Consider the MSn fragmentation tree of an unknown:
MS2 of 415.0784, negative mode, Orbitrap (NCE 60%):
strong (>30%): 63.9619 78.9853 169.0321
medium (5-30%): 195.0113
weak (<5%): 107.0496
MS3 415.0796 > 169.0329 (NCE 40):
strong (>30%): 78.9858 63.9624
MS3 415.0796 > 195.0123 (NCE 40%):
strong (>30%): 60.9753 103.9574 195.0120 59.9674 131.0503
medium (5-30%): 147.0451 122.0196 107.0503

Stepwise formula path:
C20H19N2O4S2- -(C12H10N2O2S)-> C8H9O2S-
C20H19N2O4S2- -(C11H12N2OS)-> C9H7O3S-
Q: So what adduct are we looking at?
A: [M-H]-
Q: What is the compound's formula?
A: C20H20N2O4S2
Q: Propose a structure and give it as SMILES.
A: COc1ccc(-c2nc(NC(=O)CS(=O)(=O)c3ccc(C)cc3)sc2C)cc1
